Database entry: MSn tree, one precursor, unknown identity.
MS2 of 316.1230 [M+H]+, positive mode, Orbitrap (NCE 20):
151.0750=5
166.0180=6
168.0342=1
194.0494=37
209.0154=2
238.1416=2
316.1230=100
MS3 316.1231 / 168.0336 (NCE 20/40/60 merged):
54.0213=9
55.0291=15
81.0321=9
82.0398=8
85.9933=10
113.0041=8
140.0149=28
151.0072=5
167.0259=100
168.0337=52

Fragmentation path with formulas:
C15H18N5OS+, minus C10H12O gives C5H6N5S+
Identify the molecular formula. C15H17N5OS. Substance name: 8-{[2-(3,4-dimethylphenoxy)ethyl]sulfanyl}-9H-purin-6-ylamine. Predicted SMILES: Cc1ccc(OCCSc2nc3ncnc(N)c3[nH]2)cc1C.
